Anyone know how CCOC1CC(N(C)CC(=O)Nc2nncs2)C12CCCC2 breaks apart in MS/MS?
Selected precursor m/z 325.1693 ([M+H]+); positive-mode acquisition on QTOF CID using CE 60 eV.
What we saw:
{"mz": [67.055, 77.039, 79.055, 81.071, 91.055, 97.065, 102.013, 105.071, 107.086, 125.097], "rel": [6, 45, 100, 9, 22, 55, 3, 5, 4, 4], "ann": ["C5H7+", "C6H5+", "C6H7+", "C6H9+", "C7H7+", "C6H9O+", "C2H4N3S+", "C8H9+", "C8H11+", "C8H13O+"]}
